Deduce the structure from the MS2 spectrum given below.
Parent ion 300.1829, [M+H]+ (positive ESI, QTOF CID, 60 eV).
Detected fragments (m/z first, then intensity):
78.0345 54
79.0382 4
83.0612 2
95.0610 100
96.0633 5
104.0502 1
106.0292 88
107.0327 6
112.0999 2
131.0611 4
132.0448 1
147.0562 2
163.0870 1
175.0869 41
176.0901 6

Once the [M+H]+ adduct is accounted for, M = 300.1829 - 1.0073 = 299.1756 Da.
Formula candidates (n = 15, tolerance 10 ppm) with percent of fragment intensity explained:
C13H22FN5O2 -0.4 ppm, 81%
C14H26N3O2P -2.1 ppm, 80%
C16H21N5O +3.4 ppm, 94%
Best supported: C16H21N5O, mass error +3.4 ppm, RDBE 9.
Here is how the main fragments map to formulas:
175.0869 C10H11N2O+, loss of C6H11N3
131.0611 C8H7N2+, loss of C8H15N3O
106.0292 C6H4NO+, loss of C10H18N4
95.0610 C5H7N2+, loss of C11H15N3O
78.0345 C5H4N+, loss of C11H18N4O
Likely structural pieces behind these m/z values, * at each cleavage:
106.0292 *C(=O)c1ccncc1
95.0610 *Cc1nccn1C
78.0345 *c1ccncc1
We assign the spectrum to 1-[(1-methyl-1H-imidazol-2-yl)methyl]-4-(pyridine-4-carbonyl)-1,4-diazepane, formula C16H21N5O, SMILES Cn1ccnc1CN1CCCN(C(=O)c2ccncc2)CC1.
